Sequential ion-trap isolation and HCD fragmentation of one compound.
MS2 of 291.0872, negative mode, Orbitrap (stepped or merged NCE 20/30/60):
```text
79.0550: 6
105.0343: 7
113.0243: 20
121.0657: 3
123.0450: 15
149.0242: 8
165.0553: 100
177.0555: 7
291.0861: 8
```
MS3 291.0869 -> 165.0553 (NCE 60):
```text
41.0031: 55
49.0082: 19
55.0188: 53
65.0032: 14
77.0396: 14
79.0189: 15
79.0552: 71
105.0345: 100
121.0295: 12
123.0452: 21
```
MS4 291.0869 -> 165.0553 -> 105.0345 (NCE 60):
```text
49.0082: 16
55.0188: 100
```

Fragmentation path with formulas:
C15H15O6- -(C6H6O3)-> C9H9O3- -(C2H4O2)-> C7H5O-
1. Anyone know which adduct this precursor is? [M-H]-
2. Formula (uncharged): C15H16O6
3. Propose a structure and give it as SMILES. c1(O)c(C)cc(C(C)=O)c(O)c1CC1=C(O)C(C)OC1=O
4. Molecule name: Peniphenone D
